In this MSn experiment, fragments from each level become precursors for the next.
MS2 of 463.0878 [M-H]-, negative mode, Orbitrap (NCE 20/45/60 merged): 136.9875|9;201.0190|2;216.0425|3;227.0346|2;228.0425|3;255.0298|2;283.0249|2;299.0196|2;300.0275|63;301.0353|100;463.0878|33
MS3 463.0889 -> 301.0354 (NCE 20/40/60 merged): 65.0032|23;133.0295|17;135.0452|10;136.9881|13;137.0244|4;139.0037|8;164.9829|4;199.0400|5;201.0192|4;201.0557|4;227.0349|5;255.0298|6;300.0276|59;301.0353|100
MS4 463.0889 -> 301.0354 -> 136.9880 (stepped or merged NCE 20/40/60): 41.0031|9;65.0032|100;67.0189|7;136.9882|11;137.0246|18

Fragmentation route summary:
C21H19O12- -(C6H10O5)-> C15H9O7-
Formula	C21H20O12
Smiles	O=c1cc(-c2ccc(O)c(O)c2)oc2cc(OC3OC(CO)C(O)C(O)C3O)c(O)c(O)c12
Name	6-Hydroxyluteolin 7-glucoside
Reported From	Globularia alypum, Salvia rosmarinus, Salvia officinalis
